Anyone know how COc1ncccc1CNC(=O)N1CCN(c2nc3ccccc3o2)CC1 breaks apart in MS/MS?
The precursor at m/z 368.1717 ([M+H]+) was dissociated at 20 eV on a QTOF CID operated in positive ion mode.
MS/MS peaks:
Dominant (above 30% of base peak) at m/z 122.061 204.114 368.172.
Intermediate (5-30%) at m/z 92.051 230.093 325.167.
Minor (below 5%) at m/z 259.120.
Collision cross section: 178.1
